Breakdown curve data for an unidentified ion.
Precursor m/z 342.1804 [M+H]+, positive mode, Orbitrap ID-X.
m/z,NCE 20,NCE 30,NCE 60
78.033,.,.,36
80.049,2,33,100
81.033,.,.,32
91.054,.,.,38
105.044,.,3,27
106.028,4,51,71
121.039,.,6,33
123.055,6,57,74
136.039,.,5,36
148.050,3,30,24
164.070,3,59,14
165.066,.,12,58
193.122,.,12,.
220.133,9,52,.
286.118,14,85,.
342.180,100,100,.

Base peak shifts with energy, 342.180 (C19H24N3O3+) first, then 80.049 (C5H6N+) at the top of the ramp.
fragments: 286.118 C15H16N3O3+, 220.133 C13H18NO2+, 193.122 C12H17O2+, 164.070 C9H10NO2+, 148.050 C7H6N3O+, 123.055 C6H7N2O+, 121.039 C6H5N2O+, 106.028 C6H4NO+
formula: C19H23N3O3
smiles: CCCCOc1ccc(C=NNC(=O)c2cccnc2)cc1OCC
